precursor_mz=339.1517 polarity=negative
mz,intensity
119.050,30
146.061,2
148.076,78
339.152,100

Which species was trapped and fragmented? [M-H]-. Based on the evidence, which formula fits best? C20H21FN2O2. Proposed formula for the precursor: C20H20FN2O2-. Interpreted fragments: 148.076 C9H10NO-; 119.050 C8H7O-. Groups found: phenol, urea, benzene ring, aryl fluoride. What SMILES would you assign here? O=C(NC1CC(c2ccccc2F)C1)N1CCc2ccc(O)cc2C1. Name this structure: 7-hydroxy-N-[(1r,3r)-3-(2-fluorophenyl)cyclobutyl]-1,2,3,4-tetrahydroisoquinoline-2-carboxamide. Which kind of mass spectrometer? Bruker timsTOF Pro 2. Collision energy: stepped 20/40/60 eV. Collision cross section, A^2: 179.5.
